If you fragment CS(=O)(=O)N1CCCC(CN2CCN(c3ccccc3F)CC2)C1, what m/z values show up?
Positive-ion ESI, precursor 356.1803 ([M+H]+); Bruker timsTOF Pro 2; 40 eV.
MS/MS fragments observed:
[
356.1811 [1.00]
219.1167 [0.26]
193.1145 [0.33]
178.0909 [0.11]
176.0747 [0.35]
138.0720 [0.38]
122.0277 [0.57]
98.0970 [0.14]
]
Ion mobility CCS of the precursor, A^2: 180.9
